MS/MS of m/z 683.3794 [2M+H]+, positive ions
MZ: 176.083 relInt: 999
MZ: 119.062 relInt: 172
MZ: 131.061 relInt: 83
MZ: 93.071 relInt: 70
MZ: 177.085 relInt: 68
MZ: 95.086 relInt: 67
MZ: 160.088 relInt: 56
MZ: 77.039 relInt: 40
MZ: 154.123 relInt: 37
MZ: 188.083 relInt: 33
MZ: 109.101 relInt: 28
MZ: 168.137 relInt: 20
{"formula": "C18H23N5O2", "smiles": "O=C(Cn1nnnc1-c1ccccc1)NCC1CCOC2(CCC2)C1", "instrument": "Bruker timsTOF Pro 2", "collision_energy": "60 eV", "ccs": "264.6"}
